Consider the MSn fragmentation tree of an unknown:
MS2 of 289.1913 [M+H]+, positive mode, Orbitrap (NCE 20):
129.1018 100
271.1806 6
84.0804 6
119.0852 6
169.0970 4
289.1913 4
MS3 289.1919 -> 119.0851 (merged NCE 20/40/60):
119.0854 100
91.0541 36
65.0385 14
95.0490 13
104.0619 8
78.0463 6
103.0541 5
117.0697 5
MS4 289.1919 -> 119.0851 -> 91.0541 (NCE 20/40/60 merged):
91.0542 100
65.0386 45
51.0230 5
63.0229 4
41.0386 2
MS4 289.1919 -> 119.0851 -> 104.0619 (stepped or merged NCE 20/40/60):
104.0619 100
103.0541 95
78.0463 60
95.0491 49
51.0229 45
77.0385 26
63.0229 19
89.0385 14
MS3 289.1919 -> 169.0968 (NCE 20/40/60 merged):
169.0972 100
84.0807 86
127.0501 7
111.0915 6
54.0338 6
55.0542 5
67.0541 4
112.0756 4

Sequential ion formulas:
C17H25N2O2+ -(C8H14N2O2)-> C9H11+ -(C2H4)-> C7H7+
C17H25N2O2+ -(C8H14N2O2)-> C9H11+ -(CH3)-> C8H8+
C17H25N2O2+ -(C9H12)-> C8H13N2O2+
{"formula": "C17H24N2O2", "smiles": "c1c(C)ccc(CCC(=O)NC2CCCCNC2=O)c1C"}
